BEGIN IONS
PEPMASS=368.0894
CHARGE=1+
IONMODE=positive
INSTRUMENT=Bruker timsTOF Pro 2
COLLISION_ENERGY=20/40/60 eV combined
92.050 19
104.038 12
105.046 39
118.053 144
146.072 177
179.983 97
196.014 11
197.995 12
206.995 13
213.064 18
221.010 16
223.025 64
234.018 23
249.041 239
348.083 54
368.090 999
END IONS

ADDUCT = [M+H]+
FORMULA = C16H13ClF3N5
SMILES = N#Cc1cc(N2CCN(c3ncc(C(F)(F)F)cc3Cl)CC2)ccn1
